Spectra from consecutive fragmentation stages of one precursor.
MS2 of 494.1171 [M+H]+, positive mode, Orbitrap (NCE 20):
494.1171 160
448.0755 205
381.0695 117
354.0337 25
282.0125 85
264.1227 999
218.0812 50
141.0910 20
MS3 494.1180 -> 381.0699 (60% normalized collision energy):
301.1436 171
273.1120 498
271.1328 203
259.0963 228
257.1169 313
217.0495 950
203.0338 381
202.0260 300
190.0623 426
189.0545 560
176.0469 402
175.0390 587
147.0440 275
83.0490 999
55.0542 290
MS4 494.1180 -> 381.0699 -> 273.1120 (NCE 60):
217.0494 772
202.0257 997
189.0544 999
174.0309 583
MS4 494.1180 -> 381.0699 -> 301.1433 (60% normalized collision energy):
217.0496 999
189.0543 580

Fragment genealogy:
C23H29BrNO6+ -(C5H7NO2)-> C18H22BrO4+ -(BrH)-> C18H21O4+
What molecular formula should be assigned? C23H28BrNO6
Top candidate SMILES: CCOC(=O)C1=C(N)OC2=C(C(=O)CC(C)(C)C2)C1c1cc(Br)c(OC)c(OCC)c1
